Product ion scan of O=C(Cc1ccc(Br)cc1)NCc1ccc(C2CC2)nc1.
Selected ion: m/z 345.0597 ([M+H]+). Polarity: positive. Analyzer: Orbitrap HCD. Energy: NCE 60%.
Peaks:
132.0805 100 C9H10N+
133.0883 43 C9H11N+
168.9648 39 C7H6Br+
131.0727 25 C9H9N+
117.0570 23 C8H7N+
149.1072 19 C9H13N2+
147.0915 15 C9H11N2+
105.0696 8
